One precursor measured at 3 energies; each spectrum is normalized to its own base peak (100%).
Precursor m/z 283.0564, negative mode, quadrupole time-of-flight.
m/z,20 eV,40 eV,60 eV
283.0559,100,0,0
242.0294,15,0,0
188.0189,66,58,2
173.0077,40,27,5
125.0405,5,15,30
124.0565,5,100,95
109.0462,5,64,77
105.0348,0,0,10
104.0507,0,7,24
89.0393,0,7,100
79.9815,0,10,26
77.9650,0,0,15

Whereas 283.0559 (C12H12FN2O3S-) is the most intense fragment under gentle conditions, 89.0393 (C7H5-) prevails under harsh ones.
{"adduct": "[M-H]-", "fragments": "188.0189 C7H7FNO2S-; 173.0077 C7H6FO2S-; 109.0462 C7H6F-; 89.0393 C7H5-; 79.9815 H2NO2S-; 77.9650 NO2S-", "formula": "C12H13FN2O3S", "smiles": "Cc1cc(F)cc(S(=O)(=O)NCc2cc(C)no2)c1"}
